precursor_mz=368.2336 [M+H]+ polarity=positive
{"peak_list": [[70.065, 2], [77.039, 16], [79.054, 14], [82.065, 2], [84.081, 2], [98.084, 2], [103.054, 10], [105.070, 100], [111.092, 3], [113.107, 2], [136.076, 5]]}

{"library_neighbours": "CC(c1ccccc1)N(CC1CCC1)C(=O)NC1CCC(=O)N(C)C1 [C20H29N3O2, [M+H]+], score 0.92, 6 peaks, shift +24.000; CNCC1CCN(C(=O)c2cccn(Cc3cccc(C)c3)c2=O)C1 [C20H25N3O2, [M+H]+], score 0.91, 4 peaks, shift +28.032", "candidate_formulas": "C22H29N3O2 (+0.9 ppm), C17H29F4N3O (+4.5 ppm), C14H30FN5O5 (+8.8 ppm); 31 CHNOPSFCl formulas within 10 ppm", "formula": "C22H29N3O2", "diagnostic_ions": "77.039 = phenyl", "smiles": "COc1cccc(NC(=O)CN2CCCN(Cc3ccccc3C)CC2)c1", "name": "N-(3-methoxyphenyl)-2-{4-[(2-methylphenyl)methyl]-1,4-diazepan-1-yl}acetamide", "instrument": "Bruker timsTOF Pro 2", "collision_energy": "60 eV", "ccs": "189.7"}
